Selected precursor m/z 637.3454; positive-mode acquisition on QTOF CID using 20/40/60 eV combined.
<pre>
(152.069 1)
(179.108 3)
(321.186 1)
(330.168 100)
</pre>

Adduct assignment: [2M+Na]+. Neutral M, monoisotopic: 307.1784. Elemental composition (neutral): C17H25NO4. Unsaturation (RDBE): 6. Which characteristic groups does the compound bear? amide; methoxy; benzene ring. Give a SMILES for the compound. c1c(OC)c(OC)cc(C)c1C(C)NC(=O)CC1CCCO1.
